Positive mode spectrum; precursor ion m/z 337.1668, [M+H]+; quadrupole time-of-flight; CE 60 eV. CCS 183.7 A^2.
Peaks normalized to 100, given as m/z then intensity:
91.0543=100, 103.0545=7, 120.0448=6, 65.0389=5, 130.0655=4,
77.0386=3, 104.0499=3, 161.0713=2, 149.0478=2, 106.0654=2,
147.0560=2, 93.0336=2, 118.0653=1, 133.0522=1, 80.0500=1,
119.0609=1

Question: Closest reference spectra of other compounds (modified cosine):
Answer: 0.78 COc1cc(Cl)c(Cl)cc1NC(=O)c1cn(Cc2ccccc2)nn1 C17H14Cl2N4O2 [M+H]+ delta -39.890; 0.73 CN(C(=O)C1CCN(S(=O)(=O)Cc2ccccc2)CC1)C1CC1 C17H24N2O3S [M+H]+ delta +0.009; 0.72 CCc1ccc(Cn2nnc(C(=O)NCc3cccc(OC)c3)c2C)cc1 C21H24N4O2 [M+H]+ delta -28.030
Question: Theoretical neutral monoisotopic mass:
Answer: 336.1586
Question: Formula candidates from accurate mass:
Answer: C19H20N4O2 (+2.7 ppm), C9H21FN10OS (-2.8 ppm), C15H26ClFN2O3 (-6.2 ppm); 43 CHNOPSFCl formulas within 10 ppm
Question: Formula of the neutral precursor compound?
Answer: C19H20N4O2
Question: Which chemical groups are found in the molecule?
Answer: amide; benzene ring
Question: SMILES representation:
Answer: C(CC)Oc1ccccc1NC(=O)c1cn(Cc2ccccc2)nn1
